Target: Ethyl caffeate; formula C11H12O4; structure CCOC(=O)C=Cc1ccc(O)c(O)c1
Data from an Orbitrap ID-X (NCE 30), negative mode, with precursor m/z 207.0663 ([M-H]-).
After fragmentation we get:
133.029 16 C8H5O2-
134.037 63 C8H6O2-
135.045 100 C8H7O2-
137.024 13
139.040 4
161.024 65 C9H5O3-
178.027 7 C9H6O4-
179.034 70 C9H7O4-
207.066 92 C11H11O4-
